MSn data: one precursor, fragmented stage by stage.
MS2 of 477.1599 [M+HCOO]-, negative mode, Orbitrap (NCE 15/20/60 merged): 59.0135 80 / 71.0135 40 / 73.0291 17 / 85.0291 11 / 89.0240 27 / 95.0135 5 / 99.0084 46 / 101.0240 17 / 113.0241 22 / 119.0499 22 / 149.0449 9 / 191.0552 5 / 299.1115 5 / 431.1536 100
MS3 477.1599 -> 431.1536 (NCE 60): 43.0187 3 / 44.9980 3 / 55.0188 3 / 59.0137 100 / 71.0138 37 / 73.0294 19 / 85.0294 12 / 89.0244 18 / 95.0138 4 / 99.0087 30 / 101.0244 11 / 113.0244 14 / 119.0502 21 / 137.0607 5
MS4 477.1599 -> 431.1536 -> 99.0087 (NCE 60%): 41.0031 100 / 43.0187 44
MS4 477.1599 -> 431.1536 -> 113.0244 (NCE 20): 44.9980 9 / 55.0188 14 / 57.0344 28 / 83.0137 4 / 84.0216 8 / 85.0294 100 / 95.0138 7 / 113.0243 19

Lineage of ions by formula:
C20H29O13- -(CH2O2)-> C19H27O11- -(C15H24O8)-> C4H3O3-
C20H29O13- -(CH2O2)-> C19H27O11- -(C14H22O8)-> C5H5O3-
1. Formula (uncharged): C19H28O11
2. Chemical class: Organooxygen compounds / Carbohydrates and carbohydrate conjugates
3. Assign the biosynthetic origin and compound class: Shikimates and Phenylpropanoids / Phenylethanoids (C6-C2) / Phenylethanoids
4. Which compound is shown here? Darendoside A
5. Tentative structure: OCC1OC(OCCc2ccc(O)cc2)C(OC2OCC(O)(CO)C2O)C(O)C1O
